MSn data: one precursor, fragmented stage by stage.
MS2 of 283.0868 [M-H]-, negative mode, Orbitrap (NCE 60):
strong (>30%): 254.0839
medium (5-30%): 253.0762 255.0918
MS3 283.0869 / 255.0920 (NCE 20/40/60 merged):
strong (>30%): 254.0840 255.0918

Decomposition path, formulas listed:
C19H11N2O-, minus CO gives C18H11N2-
formula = C19H12N2O
class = Indoles and derivatives / Carbazoles
smiles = O=Cc1c2[nH]c3ccccc3c2cc2[nH]c3ccccc3c12
name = FICZ
